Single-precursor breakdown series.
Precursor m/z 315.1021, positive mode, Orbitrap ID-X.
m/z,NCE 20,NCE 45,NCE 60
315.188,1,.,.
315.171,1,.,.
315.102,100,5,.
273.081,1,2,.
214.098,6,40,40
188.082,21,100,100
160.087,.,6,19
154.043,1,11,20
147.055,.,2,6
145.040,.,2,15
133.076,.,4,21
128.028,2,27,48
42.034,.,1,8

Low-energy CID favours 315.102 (C14H15N6OS+), whereas high-energy CID favours 188.082 (C10H10N3O+).
Adduct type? [M+H]+. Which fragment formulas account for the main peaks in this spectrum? 214.098 C12H12N3O+, 188.082 C10H10N3O+, 160.087 C9H10N3+, 154.043 C6H8N3S+, 145.040 C8H5N2O+, 133.076 C8H9N2+, 128.028 C4H6N3S+. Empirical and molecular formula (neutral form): C14H14N6OS. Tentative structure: c1nnc(N2CCN(c3ccc(-c4ccco4)nn3)CC2)s1.
